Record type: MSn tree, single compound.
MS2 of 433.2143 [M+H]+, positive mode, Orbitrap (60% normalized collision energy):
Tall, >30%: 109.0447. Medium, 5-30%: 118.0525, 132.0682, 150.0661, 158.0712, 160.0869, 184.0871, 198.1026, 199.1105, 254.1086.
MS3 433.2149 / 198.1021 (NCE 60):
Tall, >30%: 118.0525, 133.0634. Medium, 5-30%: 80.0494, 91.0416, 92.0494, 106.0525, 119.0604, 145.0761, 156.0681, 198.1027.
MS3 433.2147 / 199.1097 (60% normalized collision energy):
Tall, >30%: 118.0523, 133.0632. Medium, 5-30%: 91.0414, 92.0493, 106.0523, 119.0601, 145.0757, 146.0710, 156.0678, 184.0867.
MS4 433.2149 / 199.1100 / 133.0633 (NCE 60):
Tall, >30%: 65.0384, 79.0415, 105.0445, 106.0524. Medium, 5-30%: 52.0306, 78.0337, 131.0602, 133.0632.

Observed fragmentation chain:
C24H26FN6O+, minus C12H14FN3O gives C12H12N3+
1. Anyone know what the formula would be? C24H25FN6O
2. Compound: Mizolastine
3. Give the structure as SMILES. CN(c1nccc(=O)[nH]1)C1CCN(c2nc3ccccc3n2Cc2ccc(F)cc2)CC1
